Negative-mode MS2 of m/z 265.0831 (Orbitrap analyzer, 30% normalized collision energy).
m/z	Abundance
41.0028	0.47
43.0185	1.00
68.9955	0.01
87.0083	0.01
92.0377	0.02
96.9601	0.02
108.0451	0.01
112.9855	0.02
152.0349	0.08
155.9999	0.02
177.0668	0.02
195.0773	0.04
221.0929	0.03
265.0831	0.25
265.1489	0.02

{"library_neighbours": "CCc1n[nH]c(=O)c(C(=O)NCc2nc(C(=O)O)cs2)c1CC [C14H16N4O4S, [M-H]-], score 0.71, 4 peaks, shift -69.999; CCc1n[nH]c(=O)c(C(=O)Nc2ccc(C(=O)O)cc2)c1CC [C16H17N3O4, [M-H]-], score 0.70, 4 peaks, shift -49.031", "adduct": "[M-H]-", "neutral_mass": "266.0903", "candidate_formulas": "C12H14N2O5 (+0.4 ppm), C12H20ClFOS (-1.4 ppm), C7H15ClN6O3 (+3.6 ppm), C13H10N6O (-4.6 ppm); 11 CHNOPSFCl formulas within 5 ppm", "formula": "C12H14N2O5", "fragments": "195.0773 C9H11N2O3-; 43.0185 C2H3O-; 41.0028 C2HO-", "rdbe": "7", "smiles": "COc1ccc(C(=O)N2CCOC(C(=O)O)C2)cn1"}
